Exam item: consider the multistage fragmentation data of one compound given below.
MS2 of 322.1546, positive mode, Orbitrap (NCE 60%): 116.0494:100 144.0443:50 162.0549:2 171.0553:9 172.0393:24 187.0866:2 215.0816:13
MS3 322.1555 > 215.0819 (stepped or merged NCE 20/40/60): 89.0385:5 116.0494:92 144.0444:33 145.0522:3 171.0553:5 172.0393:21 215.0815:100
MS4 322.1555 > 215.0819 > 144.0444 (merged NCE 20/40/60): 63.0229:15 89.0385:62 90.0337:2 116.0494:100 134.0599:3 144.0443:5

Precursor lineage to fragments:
C19H20N3O2+ -(C7H9N)-> C12H11N2O2+ -(C3H5NO)-> C9H6NO+
{"adduct": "[M+H]+", "formula": "C19H19N3O2", "smiles": "CN(CCNC(=O)c1cc(=O)[nH]c2ccccc12)c1ccccc1"}
